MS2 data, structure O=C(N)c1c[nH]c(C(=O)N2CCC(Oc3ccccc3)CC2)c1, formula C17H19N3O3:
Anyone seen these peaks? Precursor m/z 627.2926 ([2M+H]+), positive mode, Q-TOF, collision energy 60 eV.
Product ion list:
abundant [above 30% of base peak]: 84.082 / 178.123
less abundant [5-30%]: 120.007 / 124.054 / 137.033 / 137.037
CCS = 253.4
